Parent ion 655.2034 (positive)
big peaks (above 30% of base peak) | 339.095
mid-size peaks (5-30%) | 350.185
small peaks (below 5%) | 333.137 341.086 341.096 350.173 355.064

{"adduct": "[2M+Na]+", "formula": "C14H18F2N2O2S", "name": "3-({5,5-difluoro-2-azaspiro[3.3]heptan-2-yl}sulfonyl)-N,N-dimethylaniline", "smiles": "CN(C)c1cccc(S(=O)(=O)N2CC3(CCC3(F)F)C2)c1", "instrument": "Bruker timsTOF Pro 2", "collision_energy": "20/40/60 eV combined", "ccs": "255.4"}
